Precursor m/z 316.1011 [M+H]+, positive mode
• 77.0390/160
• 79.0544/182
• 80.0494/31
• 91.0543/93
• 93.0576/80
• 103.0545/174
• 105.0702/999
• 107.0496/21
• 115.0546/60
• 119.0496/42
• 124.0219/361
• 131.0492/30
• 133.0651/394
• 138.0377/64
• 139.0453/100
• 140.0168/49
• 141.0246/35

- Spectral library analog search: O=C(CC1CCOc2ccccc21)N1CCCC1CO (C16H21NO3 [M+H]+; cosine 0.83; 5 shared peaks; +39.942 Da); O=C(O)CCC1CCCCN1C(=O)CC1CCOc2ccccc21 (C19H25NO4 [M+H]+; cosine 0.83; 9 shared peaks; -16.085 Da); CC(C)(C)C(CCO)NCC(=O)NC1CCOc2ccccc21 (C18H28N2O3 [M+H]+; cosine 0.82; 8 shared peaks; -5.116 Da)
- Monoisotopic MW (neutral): 315.0929
- Candidate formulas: C17H17NO3S (+2.9 ppm), C15H19F2NS2 (+3.6 ppm), C16H20Cl2FN (-5.9 ppm), C10H20ClFN3O3P (+7.4 ppm); 48 CHNOPSFCl formulas within 10 ppm
- Molecular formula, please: C17H17NO3S
- Substructure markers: 91.0543 = benzyl/tropylium, 77.0390 = phenyl
- Structure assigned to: N-(4-methanesulfinylphenyl)-3,4-dihydro-2H-1-benzopyran-4-carboxamide
- Give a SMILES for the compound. CS(=O)c1ccc(NC(=O)C2CCOc3ccccc32)cc1
- Instrument: Bruker timsTOF Pro 2
- Energy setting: 60 eV
- CCS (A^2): 180.4
